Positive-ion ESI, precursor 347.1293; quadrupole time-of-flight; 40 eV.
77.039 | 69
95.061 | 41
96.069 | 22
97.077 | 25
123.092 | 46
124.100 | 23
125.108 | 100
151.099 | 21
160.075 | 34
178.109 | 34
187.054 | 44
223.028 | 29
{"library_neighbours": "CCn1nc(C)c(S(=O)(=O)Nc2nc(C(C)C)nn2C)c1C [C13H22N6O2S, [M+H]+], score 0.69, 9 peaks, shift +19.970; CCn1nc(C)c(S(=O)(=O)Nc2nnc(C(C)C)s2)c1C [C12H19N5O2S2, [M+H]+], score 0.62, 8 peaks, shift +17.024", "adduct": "[M+H]+", "formula": "C15H18N6O2S", "fragments": "223.028 C8H7N4O2S+, 125.108 C7H13N2+, 123.092 C7H11N2+, 95.061 C5H7N2+, 77.039 C6H5+", "diagnostic_ions": "77.039 = phenyl", "groups": "sulfonamide; benzene ring; pyrazole", "smiles": "CCn1nc(C)c(S(=O)(=O)Nc2ncn(-c3ccccc3)n2)c1C"}
